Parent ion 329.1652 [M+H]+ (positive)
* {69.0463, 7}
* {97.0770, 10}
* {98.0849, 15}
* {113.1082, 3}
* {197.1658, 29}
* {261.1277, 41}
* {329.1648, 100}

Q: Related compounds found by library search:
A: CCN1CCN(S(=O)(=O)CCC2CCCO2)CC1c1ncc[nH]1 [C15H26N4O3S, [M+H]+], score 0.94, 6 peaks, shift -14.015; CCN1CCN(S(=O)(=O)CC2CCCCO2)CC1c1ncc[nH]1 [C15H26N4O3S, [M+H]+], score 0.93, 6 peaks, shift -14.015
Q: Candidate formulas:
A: C12H18F2N8O (+2.3 ppm), C14H24N4O3S (+3.1 ppm), C14H27ClF2N2S (+8.4 ppm); 41 CHNOPSFCl formulas within 10 ppm
Q: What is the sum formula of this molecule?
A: C14H24N4O3S
Q: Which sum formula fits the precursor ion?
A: C14H25N4O3S+
Q: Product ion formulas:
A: 261.1277 C11H21N2O3S+; 98.0849 C5H10N2+; 97.0770 C5H9N2+; 69.0463 C3H5N2+
Q: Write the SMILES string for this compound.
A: CN1CCN(S(=O)(=O)CCC2CCCO2)CC1c1ncc[nH]1
Q: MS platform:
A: Bruker timsTOF Pro 2
Q: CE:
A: 20 eV
Q: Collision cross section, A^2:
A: 174.3
